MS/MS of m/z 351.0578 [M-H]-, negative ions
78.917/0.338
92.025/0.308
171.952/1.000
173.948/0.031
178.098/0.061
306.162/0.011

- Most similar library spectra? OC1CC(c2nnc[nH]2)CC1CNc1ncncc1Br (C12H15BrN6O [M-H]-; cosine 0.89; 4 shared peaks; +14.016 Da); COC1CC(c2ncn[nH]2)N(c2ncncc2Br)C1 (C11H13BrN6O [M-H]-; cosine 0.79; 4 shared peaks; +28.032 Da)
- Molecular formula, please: C13H17BrN6O
- Canonical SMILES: COCc1n[nH]c(C2CCCCN2c2ncncc2Br)n1
- Which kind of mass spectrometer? Bruker timsTOF Pro 2
- Which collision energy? 40 eV
- Collision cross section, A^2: 184.3
